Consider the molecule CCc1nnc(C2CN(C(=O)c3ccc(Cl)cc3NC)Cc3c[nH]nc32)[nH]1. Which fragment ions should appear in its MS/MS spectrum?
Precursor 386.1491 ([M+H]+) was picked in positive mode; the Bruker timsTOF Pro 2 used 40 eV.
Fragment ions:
mass	Abundance	ion
125.016	87	C7H6Cl+
133.053	30
140.027	107	C7H7ClN+
150.011	76	C8H5ClN+
168.022	1000	C8H7ClNO+
190.109	276	C9H12N5+
202.109	233	C10H12N5+
219.136	153
Ion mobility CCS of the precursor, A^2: 191.3
